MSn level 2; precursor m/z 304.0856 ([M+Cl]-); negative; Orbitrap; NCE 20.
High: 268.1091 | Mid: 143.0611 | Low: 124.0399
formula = C15H15N3O2
rdbe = 10
groups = amide, benzene ring, pyridine
smiles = O=C(CNC(=O)C1CC1)Nc1cccc2ncccc12
